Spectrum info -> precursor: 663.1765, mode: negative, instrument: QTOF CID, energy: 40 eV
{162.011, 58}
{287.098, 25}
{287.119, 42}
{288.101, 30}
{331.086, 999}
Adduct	[2M-H]-
Formula	C17H17ClN2O3
Fragments	331.086 C17H16ClN2O3-, 162.011 C9H5ClN-
Rdbe	10
Groups	carboxylic acid, amide, benzene ring, pyridine, piperidine, aryl chloride
Smiles	CC1CC(C(=O)O)CN(C(=O)c2cc(Cl)cc3cccnc23)C1
